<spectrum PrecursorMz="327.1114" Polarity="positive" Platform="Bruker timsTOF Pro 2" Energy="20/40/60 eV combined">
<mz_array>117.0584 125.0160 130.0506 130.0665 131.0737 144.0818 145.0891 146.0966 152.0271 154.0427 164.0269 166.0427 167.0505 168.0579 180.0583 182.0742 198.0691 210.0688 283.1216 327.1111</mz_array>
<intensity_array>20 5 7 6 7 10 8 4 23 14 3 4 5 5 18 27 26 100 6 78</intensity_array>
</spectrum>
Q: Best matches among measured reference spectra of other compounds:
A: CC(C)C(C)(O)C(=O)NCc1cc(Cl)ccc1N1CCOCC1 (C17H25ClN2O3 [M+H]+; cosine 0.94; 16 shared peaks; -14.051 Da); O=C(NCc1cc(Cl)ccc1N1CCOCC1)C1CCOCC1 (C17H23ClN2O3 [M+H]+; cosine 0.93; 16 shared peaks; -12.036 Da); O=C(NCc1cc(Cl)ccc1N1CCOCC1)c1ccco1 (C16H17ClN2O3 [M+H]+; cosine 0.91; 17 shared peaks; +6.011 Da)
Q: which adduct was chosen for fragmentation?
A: [M+H]+
Q: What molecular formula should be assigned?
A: C15H19ClN2O4
Q: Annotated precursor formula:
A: C15H20ClN2O4+
Q: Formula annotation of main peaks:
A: 210.0688 C11H13ClNO+, 198.0691 C10H13ClNO+, 182.0742 C10H13ClN+, 180.0583 C10H11ClN+, 154.0427 C8H9ClN+, 152.0271 C8H7ClN+, 144.0818 C10H10N+, 117.0584 C8H7N+
Q: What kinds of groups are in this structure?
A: carboxylic acid, amide, aniline nitrogen, benzene ring, morpholine, aryl chloride
Q: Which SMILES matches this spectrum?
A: c1cc(Cl)cc(CNC(=O)C(C)C(=O)O)c1N1CCOCC1
